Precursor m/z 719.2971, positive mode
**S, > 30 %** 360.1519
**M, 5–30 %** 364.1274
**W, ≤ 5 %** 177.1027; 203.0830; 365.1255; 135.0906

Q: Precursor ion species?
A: [2M+H]+
Q: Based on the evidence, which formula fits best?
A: C19H19F2N3O2
Q: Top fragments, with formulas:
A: 360.1519 C19H20F2N3O2+, 177.1027 C10H13N2O+
Q: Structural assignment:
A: CN1CCC(=O)Nc2cc(C(=O)NCCc3c(F)cccc3F)ccc21
Q: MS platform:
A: Bruker timsTOF Pro 2
Q: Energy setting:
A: 40 eV
Q: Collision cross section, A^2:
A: 254.3
